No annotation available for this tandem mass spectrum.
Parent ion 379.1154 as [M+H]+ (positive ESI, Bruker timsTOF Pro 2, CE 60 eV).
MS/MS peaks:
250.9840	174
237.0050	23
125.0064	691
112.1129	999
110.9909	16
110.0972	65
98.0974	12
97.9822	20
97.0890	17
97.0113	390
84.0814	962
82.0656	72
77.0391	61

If [M+H]+ is correct, the neutral compound is 379.1154 - 1.0073 = 378.1081 Da.
146 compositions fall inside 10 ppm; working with C18H22N2O3S2 (+2.5 ppm; RDBE 9).
Product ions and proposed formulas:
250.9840 C11H7O3S2+, loss of C7H16N2
125.0064 C6H5OS+, loss of C12H18N2O2S
112.1129 C7H14N+, loss of C11H9NO3S2
110.0972 C7H12N+, loss of C11H11NO3S2
97.0113 C5H5S+, loss of C13H18N2O3S
84.0814 C5H10N+, loss of C13H13NO3S2; tetrahydropyridinium (piperidine type)
82.0656 C5H8N+, loss of C13H15NO3S2
Candidate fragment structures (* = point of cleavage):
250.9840 *C(=O)c1ccc(S(=O)(=O)c2ccccc2)s1
112.1129 *C1CCCN(CC)C1
110.0972 *C1CCCN(CC)C1
82.0656 *C1CCCN(*)C1
Compound: 5-(benzenesulfonyl)-N-(1-ethylpiperidin-3-yl)thiophene-2-carboxamide. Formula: C18H22N2O3S2. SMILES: CCN1CCCC(NC(=O)c2ccc(S(=O)(=O)c3ccccc3)s2)C1.
